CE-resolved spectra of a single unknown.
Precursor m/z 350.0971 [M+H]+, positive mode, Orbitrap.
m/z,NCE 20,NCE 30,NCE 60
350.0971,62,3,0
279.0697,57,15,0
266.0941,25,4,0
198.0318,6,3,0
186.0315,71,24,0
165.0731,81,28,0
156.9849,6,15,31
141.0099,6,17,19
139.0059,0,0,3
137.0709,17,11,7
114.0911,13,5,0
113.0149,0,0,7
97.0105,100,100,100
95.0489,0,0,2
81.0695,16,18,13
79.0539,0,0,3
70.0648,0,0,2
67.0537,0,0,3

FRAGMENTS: 279.0697 C17H13NOS+, 266.0941 C14H17ClNO2+, 186.0315 C8H9ClNO2+, 165.0731 C10H13S+, 97.0105 C5H5S+, 81.0695 C6H9+
FORMULA: C18H20ClNO2S
SMILES: O=C(COc1ccc(Cl)cc1)NCC1(c2ccsc2)CCCC1
